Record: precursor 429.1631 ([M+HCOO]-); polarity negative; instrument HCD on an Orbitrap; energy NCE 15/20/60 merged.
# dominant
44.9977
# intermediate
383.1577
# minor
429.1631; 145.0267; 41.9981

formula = C19H23F3N2O3
smiles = O=C(NC1CCN(C(=O)c2ccccc2C(F)(F)F)CC1)C1CCOCC1
